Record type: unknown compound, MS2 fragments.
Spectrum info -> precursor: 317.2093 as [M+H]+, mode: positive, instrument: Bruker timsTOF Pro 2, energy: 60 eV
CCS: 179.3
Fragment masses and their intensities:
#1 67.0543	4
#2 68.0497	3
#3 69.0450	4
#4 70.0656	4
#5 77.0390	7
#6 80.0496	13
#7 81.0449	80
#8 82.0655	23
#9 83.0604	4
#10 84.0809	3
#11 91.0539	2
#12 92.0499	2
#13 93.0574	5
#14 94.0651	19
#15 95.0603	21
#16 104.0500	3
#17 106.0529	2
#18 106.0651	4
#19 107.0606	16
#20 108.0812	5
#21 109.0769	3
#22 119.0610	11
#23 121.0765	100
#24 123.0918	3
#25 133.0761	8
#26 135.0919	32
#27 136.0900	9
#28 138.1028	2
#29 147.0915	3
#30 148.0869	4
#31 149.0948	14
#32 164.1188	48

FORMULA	C16H24N6O
GROUPS	amide; tertiary amine; piperidine; pyrazole
NAME	2-[3-(1H-pyrazol-5-yl)piperidin-1-yl]-N-(1,3,5-trimethyl-1H-pyrazol-4-yl)acetamide
SMILES	Cc1nn(C)c(C)c1NC(=O)CN1CCCC(c2ccn[nH]2)C1
